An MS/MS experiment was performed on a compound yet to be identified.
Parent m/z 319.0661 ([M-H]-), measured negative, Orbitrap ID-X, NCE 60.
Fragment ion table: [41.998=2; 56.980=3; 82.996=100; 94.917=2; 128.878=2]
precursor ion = C17H11N4OS-
formula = C17H12N4OS
groups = amide, benzene ring, thiophene
smiles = O=C(Nc1ccc2nn(-c3ccccc3)nc2c1)c1cccs1
